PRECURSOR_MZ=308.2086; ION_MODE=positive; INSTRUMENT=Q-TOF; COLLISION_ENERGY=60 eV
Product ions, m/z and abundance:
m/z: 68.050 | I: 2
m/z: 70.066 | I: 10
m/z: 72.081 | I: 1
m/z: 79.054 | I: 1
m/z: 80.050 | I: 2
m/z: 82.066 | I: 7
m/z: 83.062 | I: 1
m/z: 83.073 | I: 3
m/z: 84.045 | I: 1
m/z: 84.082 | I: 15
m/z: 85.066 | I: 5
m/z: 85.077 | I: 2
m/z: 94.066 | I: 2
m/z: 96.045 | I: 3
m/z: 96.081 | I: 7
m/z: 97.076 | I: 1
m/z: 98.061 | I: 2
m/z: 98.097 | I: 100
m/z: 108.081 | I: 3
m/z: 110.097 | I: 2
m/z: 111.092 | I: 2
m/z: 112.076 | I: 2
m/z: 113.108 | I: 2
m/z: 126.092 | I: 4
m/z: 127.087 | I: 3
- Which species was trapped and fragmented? [M+H]+
- If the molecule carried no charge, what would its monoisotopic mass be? 307.2008
- What's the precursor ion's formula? C15H26N5O2+
- Which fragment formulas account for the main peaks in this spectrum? 98.097 C6H12N+; 84.082 C5H10N+; 70.066 C4H8N+
- Any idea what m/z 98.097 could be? C6H12N+
- Assign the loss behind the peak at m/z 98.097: C9H14N4O2
- List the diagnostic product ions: 84.082 = tetrahydropyridinium (piperidine type)
- What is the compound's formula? C15H25N5O2
- IHD? 6
- What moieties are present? amide; alcohol; tertiary amine; piperidine
- In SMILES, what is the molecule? CCN(CC(=O)N1CCCC(O)(Cn2ccnn2)C1)C1CC1
- Identity: 2-[cyclopropyl(ethyl)amino]-1-{3-hydroxy-3-[(1H-1,2,3-triazol-1-yl)methyl]piperidin-1-yl}ethan-1-one
